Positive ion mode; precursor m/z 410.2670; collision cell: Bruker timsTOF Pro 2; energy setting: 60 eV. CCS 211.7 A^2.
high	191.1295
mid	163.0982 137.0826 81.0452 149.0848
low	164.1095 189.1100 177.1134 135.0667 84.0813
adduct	[M+H]+
candidate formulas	C24H34F3NO (+1.2 ppm), C22H31N7O (+1.7 ppm), C18H39N3O5S (-3.2 ppm), C19H35N7OS (-6.5 ppm), C22H36FN3OS (+8.3 ppm); 39 CHNOPSFCl formulas within 10 ppm
formula	C22H31N7O
precursor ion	C22H32N7O+
fragments	191.1295 C10H15N4+; 163.0982 C8H11N4+; 137.0826 C6H9N4+
smiles	c1nc(NC)cc(N2CCCC2CNc2ccc(C(=O)N3CCC(C)CC3)cn2)n1
